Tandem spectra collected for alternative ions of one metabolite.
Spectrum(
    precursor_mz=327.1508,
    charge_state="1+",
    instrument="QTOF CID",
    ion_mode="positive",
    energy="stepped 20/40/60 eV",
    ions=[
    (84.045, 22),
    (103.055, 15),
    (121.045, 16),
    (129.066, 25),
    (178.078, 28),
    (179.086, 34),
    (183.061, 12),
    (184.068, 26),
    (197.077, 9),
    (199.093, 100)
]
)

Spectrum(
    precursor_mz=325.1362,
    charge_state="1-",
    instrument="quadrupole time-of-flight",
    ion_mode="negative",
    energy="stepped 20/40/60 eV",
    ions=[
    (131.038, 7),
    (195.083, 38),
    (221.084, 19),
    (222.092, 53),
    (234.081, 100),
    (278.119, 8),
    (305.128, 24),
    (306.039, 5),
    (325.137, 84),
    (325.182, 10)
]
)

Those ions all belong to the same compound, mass 326.1435 from 327.1508 as [M+H]+; 326.1435 from 325.1362 as [M-H]-.
Identify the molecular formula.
C19H19FN2O2
Which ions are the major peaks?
from the [M-H]- precursor, 305.128 C19H17N2O2-; 278.119 C18H16NO2-; 234.081 C12H11FN2O2-; 222.092 C15H12NO-; 221.084 C15H11NO-
SMILES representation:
c1(C(Cc2ccccc2)NC(=O)C2CCC(=O)N2)ccccc1F
Identified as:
N-[1-(2-fluorophenyl)-2-phenylethyl]-5-oxopyrrolidine-2-carboxamide
